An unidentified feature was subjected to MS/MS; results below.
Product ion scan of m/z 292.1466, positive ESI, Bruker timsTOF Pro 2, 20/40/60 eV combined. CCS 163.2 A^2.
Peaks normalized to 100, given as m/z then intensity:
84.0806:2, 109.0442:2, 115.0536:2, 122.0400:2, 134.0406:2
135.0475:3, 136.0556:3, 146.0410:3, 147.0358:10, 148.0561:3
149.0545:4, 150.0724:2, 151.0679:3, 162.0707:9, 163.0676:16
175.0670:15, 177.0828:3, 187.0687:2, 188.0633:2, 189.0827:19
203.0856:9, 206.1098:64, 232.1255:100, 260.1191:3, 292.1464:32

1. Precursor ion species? [M+H]+
2. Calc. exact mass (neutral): 291.1383
3. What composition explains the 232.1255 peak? C13H15FN3+
4. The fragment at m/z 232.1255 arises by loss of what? C2H4O2
5. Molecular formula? C15H18FN3O2
6. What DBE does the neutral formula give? 8
7. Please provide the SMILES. COC(C)C(=O)N1CCN(c2cccc(F)c2C#N)CC1
